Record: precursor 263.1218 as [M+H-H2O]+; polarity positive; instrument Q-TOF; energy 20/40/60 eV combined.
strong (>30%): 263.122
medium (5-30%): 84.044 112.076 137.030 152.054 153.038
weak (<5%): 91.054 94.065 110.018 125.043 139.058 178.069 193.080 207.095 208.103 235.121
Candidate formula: C14H20N2O2S. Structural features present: amide, lactam, thiophene. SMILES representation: s1c(C(=O)NC2CCNC(=O)CC2)cc(C)c1CC.
